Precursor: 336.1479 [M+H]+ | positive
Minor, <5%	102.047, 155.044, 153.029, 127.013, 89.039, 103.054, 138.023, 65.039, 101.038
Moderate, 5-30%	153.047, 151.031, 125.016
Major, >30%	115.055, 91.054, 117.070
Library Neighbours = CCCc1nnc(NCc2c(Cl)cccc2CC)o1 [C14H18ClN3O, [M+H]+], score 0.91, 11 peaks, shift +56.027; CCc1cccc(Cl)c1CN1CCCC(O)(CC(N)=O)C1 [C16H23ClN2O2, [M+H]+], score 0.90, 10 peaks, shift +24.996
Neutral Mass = 335.1401
Candidate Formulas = C17H22ClN3O2 (+1.7 ppm), C15H18FN5O3 (+3.7 ppm), C16H27Cl2NO2 (-3.8 ppm), C10H16F3N9O (-7.1 ppm), C12H24F3NO4S (+8.4 ppm); 49 CHNOPSFCl formulas within 10 ppm
Formula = C17H22ClN3O2
Smiles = CCc1cccc(Cl)c1CN1CC(C)OC(c2nnc(C)o2)C1
Instrument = Bruker timsTOF Pro 2
Collision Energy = 60 eV
Ccs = 181.2
